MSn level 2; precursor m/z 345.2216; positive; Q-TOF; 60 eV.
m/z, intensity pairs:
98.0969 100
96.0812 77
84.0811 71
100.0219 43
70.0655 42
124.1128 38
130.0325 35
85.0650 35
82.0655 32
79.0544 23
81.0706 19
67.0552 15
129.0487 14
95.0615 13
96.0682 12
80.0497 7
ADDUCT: [M+H]+
FORMULA: C17H32N2O3S
GROUPS: secondary amine; sulfonamide; piperidine
SMILES: C=CCC(C)C(C)NC1CCN(S(=O)(=O)C2CCOCC2)CC1
